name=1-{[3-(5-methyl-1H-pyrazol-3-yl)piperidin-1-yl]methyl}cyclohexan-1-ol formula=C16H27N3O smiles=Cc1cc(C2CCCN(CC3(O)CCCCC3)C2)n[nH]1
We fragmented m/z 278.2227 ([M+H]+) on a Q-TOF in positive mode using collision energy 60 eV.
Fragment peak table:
intermediate [5-30%] at m/z 94.066 [C6H8N+] 136.113 [C9H14N+] 164.144 [C11H18N+] 135.093 [C8H11N2+] 95.087 [C7H11+] 109.077 [C6H9N2+] 133.077 [C8H9N2+] 121.077 [C7H9N2+] 149.108 [C9H13N2+] 93.058 [C6H7N+] 97.077 [C5H9N2+] 147.093 [C9H11N2+] 79.055 [C6H7+] 164.119 [C9H14N3+] 108.081 [C7H10N+] 91.055 [C7H7+] 93.071 [C7H9+] 77.039 [C6H5+] 80.051 [C5H6N+].
dominant [>30%] at m/z 95.061 [C5H7N2+].
CCS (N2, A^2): 167.5
